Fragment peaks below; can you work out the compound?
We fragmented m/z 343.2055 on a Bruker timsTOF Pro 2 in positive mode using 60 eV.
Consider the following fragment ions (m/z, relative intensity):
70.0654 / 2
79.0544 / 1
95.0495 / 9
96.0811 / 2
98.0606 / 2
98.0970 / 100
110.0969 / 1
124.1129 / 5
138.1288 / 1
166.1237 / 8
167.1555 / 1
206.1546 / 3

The [M+H]+ assignment implies a neutral mass of 343.2055 - 1.0073 = 342.1982 Da.
Formula: C17H30N2O3S, +1.5 ppm, RDBE 4 (one of 36 candidates at 10 ppm).
The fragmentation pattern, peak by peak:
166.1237 C10H16NO+, loss of C7H15NO2S
124.1129 C8H14N+, loss of C9H17NO3S
98.0970 C6H12N+, loss of C11H19NO3S
95.0495 C6H7O+, loss of C11H24N2O2S
Fragment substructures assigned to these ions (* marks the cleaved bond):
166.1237 *C1CCCN1C(=O)C1(*)CCCC1
124.1129 *CC(*)C1CCCN1CC
98.0970 *C1CCCN1CC
95.0495 *C(=O)C1(*)CCCC1
Structure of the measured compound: 1-ethyl-1'-(1-methanesulfonylcyclopentanecarbonyl)-2,2'-bipyrrolidine, C17H30N2O3S, CCN1CCCC1C1CCCN1C(=O)C1(S(C)(=O)=O)CCCC1.
